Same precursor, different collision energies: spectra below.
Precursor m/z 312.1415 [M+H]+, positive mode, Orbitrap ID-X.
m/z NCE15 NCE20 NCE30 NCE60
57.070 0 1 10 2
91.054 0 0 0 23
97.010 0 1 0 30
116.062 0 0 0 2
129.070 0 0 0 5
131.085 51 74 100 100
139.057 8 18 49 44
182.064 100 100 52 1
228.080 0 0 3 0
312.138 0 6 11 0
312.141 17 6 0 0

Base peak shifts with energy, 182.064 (C9H12NOS+) first, then 131.085 (C10H11+) at the top of the ramp.
Question: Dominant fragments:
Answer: 182.064 C9H12NOS+, 139.057 C8H11S+, 131.085 C10H11+, 97.010 C5H5S+, 91.054 C7H7+, 57.070 C4H9+
Question: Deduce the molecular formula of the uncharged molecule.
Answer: C19H21NOS
Question: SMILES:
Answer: O=C(NC1CCCc2ccccc21)c1csc2c1CCCC2
